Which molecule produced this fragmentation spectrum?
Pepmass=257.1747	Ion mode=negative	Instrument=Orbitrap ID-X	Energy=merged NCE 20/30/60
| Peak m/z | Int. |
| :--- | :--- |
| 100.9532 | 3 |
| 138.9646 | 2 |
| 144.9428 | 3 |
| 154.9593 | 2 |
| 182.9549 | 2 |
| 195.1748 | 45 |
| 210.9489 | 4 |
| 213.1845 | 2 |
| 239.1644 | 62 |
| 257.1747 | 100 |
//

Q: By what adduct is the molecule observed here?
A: [M-H]-
Q: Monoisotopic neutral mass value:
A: 258.1831
Q: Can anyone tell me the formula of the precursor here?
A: C14H25O4-
Q: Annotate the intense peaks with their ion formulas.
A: 239.1644 C14H23O3-; 195.1748 C13H23O-
Q: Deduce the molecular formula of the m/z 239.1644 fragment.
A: C14H23O3-
Q: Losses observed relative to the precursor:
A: H2O (water) to 239.1644
Q: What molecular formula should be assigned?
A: C14H26O4
Q: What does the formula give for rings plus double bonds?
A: 2
Q: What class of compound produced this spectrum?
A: Fatty Acyls / Fatty acids and conjugates
Q: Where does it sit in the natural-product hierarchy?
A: Fatty acids; Fatty Acids and Conjugates
Q: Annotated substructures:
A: carboxylic acid; long alkyl chain
Q: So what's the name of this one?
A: Tetradecanedioic acid
Q: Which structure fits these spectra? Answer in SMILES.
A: O=C(O)CCCCCCCCCCCCC(=O)O
